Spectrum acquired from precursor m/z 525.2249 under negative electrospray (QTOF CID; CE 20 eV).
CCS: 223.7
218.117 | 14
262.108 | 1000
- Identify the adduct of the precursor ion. [2M-H]-
- What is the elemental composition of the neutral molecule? C14H17NO4
- Main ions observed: 262.108 C14H16NO4-
- Top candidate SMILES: COc1ccc(C2C(C(=O)O)CCC(=O)N2C)cc1
